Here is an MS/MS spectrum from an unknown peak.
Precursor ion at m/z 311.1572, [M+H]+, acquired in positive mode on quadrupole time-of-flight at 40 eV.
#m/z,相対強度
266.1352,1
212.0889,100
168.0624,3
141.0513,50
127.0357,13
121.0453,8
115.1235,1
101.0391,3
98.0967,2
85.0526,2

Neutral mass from [M+H]+: 311.1572 - 1.0073 = 310.1499 Da.
Got 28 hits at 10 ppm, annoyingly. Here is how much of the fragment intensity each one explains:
C11H26N4O2S2 +0.7 ppm, 94%
C11H18N8O3 -0.8 ppm, 100%
C16H20F2N2O2 +2.1 ppm, 100%
C10H22N4O7 +3.5 ppm, 94%
C13H27ClN2O2S +5.6 ppm, 94%
Fragment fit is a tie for C16H20F2N2O2 and C11H18N8O3. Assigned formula C16H20F2N2O2 (+2.1 ppm, RDBE 7).
Main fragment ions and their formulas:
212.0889 C11H12F2NO+, loss of C5H9NO
168.0624 C9H8F2N+, loss of C7H13NO2
141.0513 C8H7F2+, loss of C8H14N2O2
127.0357 C7H5F2+, loss of C9H16N2O2
121.0453 C8H6F+, loss of C8H15FN2O2
101.0391 C8H5+, loss of C8H16F2N2O2
Fragment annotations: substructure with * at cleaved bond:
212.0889 *CCN(*)C(=O)CCc1cc(F)ccc1F
141.0513 *CCc1cc(F)ccc1F
127.0357 *Cc1cc(F)ccc1F
The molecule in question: 4-[3-(2,5-difluorophenyl)propanoyl]-3-(propan-2-yl)piperazin-2-one (C16H20F2N2O2), SMILES CC(C)C1C(=O)NCCN1C(=O)CCc1cc(F)ccc1F.
